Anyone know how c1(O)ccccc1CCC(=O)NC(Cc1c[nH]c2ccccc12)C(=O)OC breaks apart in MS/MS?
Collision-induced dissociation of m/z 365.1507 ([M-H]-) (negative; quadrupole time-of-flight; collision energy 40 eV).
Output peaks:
#m/e,I,assignment
93.0350,6,C6H5O-
98.0253,15,C4H4NO2-
110.0252,7,C5H4NO2-
116.0508,8,C8H6N-
119.0493,3,C8H7O-
130.0657,3,C9H8N-
132.0587,3,C9H8O-
133.0664,21,C9H9O-
142.0666,5,C10H8N-
144.0446,2,C9H6NO-
147.0454,9,C9H7O2-
158.0610,6,C10H8NO-
160.0770,100,C10H10NO-
204.0666,4,C11H10NO3-
Collision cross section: 185.8
